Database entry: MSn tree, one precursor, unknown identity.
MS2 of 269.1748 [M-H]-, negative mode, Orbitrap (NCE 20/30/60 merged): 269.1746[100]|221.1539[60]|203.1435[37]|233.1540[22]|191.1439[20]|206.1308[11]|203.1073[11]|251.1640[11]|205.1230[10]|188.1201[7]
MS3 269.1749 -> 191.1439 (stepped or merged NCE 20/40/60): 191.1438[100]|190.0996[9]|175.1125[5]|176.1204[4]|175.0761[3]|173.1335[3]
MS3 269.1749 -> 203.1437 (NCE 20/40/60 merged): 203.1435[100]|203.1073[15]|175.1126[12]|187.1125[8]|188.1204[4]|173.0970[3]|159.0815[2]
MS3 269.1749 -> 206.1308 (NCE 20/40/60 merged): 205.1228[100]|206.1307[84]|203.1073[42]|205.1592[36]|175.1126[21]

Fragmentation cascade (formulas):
C15H25O4- -(C2H6O3)-> C13H19O-
C15H25O4- -(CH6O3)-> C14H19O-
C15H25O4- -(C2H7O2)-> C13H18O2-
1. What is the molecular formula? C15H26O4
2. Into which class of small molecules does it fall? Organooxygen compounds / Alcohols and polyols
3. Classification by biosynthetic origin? Terpenoids; Sesquiterpenoids
4. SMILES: CC1(C)CCCC2(C)C1C(O)C=C(CO)C2(O)CO
5. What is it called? 12-Hydroxy-6-epi-albrassitriol
